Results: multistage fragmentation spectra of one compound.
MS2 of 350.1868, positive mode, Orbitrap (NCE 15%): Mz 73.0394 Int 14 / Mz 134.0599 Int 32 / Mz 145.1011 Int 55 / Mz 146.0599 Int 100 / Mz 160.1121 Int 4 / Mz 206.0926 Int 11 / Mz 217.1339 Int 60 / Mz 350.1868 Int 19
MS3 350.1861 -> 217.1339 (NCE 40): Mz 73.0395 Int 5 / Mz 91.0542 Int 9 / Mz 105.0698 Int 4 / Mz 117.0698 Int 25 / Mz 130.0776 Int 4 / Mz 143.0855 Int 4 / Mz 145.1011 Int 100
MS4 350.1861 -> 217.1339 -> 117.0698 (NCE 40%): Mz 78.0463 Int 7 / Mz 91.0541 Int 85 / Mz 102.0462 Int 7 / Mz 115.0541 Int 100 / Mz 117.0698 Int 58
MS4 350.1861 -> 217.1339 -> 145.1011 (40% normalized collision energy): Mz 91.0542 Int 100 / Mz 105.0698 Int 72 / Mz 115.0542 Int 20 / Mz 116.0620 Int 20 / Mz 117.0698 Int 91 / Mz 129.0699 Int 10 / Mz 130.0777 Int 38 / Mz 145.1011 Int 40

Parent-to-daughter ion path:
C21H24N3O2+ -(C8H7NO)-> C13H17N2O+ -(C4H8N2O)-> C9H9+
C21H24N3O2+ -(C8H7NO)-> C13H17N2O+ -(C2H4N2O)-> C11H13+
In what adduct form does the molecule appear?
[M+H]+
Deduce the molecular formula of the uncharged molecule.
C21H23N3O2
Molecular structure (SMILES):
C(NC(=O)NC1CCCCc2ccccc21)c1ccc2c(c1)CC(=O)N2
What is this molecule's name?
3-[(2-oxo-2,3-dihydro-1H-indol-5-yl)methyl]-1-{6,7,8,9-tetrahydro-5H-benzo[7]annulen-5-yl}urea
